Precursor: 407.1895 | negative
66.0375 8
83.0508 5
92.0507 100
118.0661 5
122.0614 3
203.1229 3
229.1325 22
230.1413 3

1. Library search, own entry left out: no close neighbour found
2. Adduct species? [M-H]-
3. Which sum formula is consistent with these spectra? C23H25FN4O2
4. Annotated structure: Cc1ccc(-c2noc(C(C)N3CCCC(C(=O)Nc4ccccc4)C3)n2)cc1F
5. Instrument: Bruker timsTOF Pro 2
6. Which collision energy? 60 eV
7. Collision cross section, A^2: 210.7
